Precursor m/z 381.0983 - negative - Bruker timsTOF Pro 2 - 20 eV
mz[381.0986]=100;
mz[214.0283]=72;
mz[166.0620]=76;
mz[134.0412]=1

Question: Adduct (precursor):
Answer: [M-H]-
Question: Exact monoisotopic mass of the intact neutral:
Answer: 382.1053
Question: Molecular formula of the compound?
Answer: C17H14F4N4O2
Question: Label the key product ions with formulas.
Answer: 214.0283 C10H4F4N-, 166.0620 C7H8N3O2-
Question: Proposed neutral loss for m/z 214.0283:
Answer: C7H9N3O2
Question: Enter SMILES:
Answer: O=C(NC(c1c[nH]c2cccc(F)c12)C(F)(F)F)c1cn2c(n1)COCC2
Question: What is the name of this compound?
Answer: N-[2,2,2-trifluoro-1-(4-fluoro-1H-indol-3-yl)ethyl]-5H,6H,8H-imidazo[2,1-c][1,4]oxazine-2-carboxamide
